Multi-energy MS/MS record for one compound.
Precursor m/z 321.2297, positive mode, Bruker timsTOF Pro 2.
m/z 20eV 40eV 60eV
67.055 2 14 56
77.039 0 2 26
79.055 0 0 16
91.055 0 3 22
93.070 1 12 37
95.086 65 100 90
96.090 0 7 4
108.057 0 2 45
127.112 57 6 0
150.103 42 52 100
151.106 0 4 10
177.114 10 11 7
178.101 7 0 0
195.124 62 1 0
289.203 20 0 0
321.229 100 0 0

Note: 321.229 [C17H29N4O2+] is the top peak at low CE, replaced by 150.103 [C8H12N3+] once the energy is high.
ADDUCT: [M+H]+
FRAGMENTS: 289.203 C16H25N4O+; 195.124 C9H15N4O+; 177.114 C9H13N4+; 150.103 C8H12N3+; 127.112 C8H15O+; 108.057 C5H6N3+; 95.086 C7H11+; 93.070 C7H9+
FORMULA: C17H28N4O2
SMILES: COC1(C)CC(NC2CCCN(c3ccn(C)n3)C2=O)C1(C)C
